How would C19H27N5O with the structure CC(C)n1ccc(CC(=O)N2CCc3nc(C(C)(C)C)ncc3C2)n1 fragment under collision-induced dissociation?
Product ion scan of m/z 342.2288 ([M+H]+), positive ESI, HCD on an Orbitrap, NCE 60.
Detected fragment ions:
• 172.0754/26
• 163.1226/29
• 160.0991/20
• 134.0960/19
• 123.0913/45
• 99.0549/21
• 82.0647/20
• 81.0443/100
